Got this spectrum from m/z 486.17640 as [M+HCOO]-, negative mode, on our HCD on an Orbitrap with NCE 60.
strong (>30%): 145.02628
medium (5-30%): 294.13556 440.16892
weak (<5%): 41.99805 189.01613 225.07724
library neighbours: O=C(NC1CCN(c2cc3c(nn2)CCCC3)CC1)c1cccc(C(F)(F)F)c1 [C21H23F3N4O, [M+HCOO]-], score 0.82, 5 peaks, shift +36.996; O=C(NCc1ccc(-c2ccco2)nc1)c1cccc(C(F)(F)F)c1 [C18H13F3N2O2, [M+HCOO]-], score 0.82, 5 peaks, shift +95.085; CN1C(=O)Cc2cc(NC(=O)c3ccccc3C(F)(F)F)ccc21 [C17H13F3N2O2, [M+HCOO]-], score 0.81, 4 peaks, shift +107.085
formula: C23H22F3N5O
diagnostic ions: 41.99805 = cyanate
smiles: c1(NC(=O)c2ccc(C(F)(F)F)cc2)cccc(-c2ccc(N3CCN(C)CC3)nn2)c1
